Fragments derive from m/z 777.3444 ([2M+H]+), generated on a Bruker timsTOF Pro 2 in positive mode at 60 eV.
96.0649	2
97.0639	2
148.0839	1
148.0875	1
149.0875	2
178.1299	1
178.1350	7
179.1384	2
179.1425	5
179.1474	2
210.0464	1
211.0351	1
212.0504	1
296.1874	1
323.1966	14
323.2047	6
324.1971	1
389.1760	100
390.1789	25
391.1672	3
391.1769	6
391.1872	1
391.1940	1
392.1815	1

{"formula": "C18H24N6O2S", "fragments": "178.1350 C10H16N3+", "smiles": "Cc1nn(C)c2ncc(S(=O)(=O)Nc3cc(CC4CCCCC4)n[nH]3)cc12"}
